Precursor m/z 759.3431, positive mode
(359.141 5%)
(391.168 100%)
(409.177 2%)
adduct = [2M+Na]+
formula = C18H28N2O4S
rdbe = 6
instrument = Bruker timsTOF Pro 2
collision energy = 60 eV
ccs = 255.2
